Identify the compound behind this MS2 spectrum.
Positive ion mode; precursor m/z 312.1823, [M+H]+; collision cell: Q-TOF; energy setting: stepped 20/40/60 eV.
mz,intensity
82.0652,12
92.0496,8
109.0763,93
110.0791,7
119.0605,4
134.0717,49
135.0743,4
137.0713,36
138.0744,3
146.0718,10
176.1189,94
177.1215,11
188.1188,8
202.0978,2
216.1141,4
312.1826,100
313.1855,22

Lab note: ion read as [M+H]+, so M = 312.1823 - 1.0073 = 311.1750 Da.
Mass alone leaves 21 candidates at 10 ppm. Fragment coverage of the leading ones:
C17H21N5O +1.3 ppm, 87%
C14H22FN5O2 -2.3 ppm, 85%
C15H26N3O2P -4.0 ppm, 85%
C14H25N5OS -9.5 ppm, 85%
Rather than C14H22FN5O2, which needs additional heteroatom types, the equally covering C17H21N5O is selected (+1.3 ppm, RDBE 10).
My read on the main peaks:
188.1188 C11H14N3+, loss of C6H8N2O
176.1189 C10H14N3+, loss of C7H8N2O
146.0718 C8H8N3+, loss of C9H14N2O
137.0713 C7H9N2O+, loss of C10H13N3
134.0717 C7H8N3+, loss of C10H14N2O
109.0763 C6H9N2+, loss of C11H13N3O
92.0496 C6H6N+, loss of C11H16N4O
Which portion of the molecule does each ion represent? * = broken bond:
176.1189 *Nc1nc2ccccc2n1CCC
146.0718 *Cn1c(N*)nc2ccccc21
137.0713 *C(=O)Cn1nc(C)cc1C
134.0717 *Nc1nc2ccccc2n1*
Assigned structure c1(C)cc(C)n(CC(=O)Nc2nc3ccccc3n2CCC)n1; molecular formula C17H21N5O.
